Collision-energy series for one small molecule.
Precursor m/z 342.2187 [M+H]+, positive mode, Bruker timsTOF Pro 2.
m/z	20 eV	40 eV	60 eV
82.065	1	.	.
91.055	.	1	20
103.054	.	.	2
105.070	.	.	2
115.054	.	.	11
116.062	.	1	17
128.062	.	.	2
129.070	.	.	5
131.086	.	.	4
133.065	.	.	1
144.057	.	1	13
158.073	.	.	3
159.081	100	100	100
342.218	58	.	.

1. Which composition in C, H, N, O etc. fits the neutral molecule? C20H27N3O2
2. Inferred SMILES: Cc1cc2cc(CN3CCC(N4CCCNC4=O)CC3)oc2cc1C
3. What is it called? 1-{1-[(5,6-dimethyl-1-benzofuran-2-yl)methyl]piperidin-4-yl}-1,3-diazinan-2-one
